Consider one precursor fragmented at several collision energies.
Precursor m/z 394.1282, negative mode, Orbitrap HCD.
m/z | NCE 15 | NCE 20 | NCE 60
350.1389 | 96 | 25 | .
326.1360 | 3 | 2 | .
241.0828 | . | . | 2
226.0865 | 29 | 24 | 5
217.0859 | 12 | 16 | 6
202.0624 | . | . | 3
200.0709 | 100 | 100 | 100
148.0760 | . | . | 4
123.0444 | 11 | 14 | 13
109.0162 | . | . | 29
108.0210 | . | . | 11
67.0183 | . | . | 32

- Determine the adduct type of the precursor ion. [M-H]-
- Molecular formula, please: C22H21NO6
- Ontology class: Organic acids and derivatives / Carboxylic acids and derivatives
- Structure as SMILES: COc1ccc2c(C)c(CCC(=O)NC(C(=O)O)c3ccccc3)c(=O)oc2c1
- Chemical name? 2-[3-(7-METHOXY-4-METHYL-2-OXO-2H-CHROMEN-3-YL)PROPANAMIDO]-2-PHENYLACETIC ACID
